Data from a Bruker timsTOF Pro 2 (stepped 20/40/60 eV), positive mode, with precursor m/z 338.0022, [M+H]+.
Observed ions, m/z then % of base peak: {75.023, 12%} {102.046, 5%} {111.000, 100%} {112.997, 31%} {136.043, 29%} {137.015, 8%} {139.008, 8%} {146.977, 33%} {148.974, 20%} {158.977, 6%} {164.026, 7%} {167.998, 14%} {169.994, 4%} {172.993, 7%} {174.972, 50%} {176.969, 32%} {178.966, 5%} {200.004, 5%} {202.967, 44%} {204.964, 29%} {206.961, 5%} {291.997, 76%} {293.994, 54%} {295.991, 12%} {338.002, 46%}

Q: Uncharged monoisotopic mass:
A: 336.9942
Q: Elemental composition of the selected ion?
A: C12H14Cl2NO4S+
Q: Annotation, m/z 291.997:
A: C11H12Cl2NO2S+
Q: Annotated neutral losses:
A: CH2O2 (formic acid (or H2O + CO)) to 291.997
Q: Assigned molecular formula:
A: C12H13Cl2NO4S
Q: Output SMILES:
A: O=C(O)C(c1cccc(Cl)c1Cl)N1CCS(=O)(=O)CC1
